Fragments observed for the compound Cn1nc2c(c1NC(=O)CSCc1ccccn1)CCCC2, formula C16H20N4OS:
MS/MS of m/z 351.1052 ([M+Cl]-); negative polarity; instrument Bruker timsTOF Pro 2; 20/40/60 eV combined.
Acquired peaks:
strong (>30%): 150.1039 [C8H12N3-] 315.1287 [C16H19N4OS-]
medium (5-30%): 135.0807 192.1149 [C10H14N3O-] 306.1276
weak (<5%): 118.0294 165.9973
